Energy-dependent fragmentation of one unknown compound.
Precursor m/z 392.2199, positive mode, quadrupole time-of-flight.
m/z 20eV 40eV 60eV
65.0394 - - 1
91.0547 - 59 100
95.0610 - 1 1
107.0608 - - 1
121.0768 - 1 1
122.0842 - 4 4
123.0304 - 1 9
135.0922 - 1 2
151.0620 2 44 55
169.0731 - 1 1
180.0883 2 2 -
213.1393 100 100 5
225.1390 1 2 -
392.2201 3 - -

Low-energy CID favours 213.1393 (C14H17N2+), whereas high-energy CID favours 91.0547 (C7H7+).
adduct: [M+H]+
fragments: 213.1393 C14H17N2+; 151.0620 C6H7N4O+; 91.0547 C7H7+
formula: C21H25N7O
smiles: c1cccc(Cn2ccnc2C2N(C(=O)c3nc4n(n3)CCCN4)CC2(C)C)c1
